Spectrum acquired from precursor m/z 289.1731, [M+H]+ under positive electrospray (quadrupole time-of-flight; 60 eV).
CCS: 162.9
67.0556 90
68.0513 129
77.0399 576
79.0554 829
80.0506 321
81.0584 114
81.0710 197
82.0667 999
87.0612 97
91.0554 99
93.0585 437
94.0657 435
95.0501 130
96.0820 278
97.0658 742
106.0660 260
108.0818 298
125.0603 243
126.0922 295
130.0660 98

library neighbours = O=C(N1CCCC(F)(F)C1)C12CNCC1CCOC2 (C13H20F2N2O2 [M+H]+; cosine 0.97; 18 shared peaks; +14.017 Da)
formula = C14H22F2N2O2
fragments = 126.0922 C7H12NO+, 125.0603 C7H9O2+, 97.0658 C6H9O+, 96.0820 C6H10N+, 94.0657 C6H8N+, 82.0667 C5H8N+, 81.0710 C6H9+, 68.0513 C4H6N+
smiles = O=C(N1CCCC(F)(F)CC1)C12CNCC1CCOC2
